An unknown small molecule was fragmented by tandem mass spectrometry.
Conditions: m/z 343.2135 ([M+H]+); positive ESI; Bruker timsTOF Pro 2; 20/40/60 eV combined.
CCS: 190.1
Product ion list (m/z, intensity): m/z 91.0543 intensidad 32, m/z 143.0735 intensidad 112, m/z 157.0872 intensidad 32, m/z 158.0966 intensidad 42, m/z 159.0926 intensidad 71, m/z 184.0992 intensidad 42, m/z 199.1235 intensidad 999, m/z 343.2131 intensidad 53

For [M+H]+ the neutral molecule weighs 343.2135 - 1.0073 = 342.2062.
Of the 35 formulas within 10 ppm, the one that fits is C19H26N4O2 (+1.9 ppm, RDBE 9).
Going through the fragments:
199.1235 C13H15N2+, loss of C6H12N2O2
184.0992 C12H12N2+, loss of C7H15N2O2
159.0926 C10H11N2+, loss of C9H16N2O2
158.0966 C11H12N+, loss of C8H15N3O2
143.0735 C10H9N+, loss of C9H18N3O2
Suggested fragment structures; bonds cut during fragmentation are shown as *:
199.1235 *C(C)c1ccc(-n2nc(C)cc2C)cc1
Spectrum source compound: COC1CNC(C(=O)NC(C)c2ccc(-n3nc(C)cc3C)cc2)C1, C19H26N4O2.
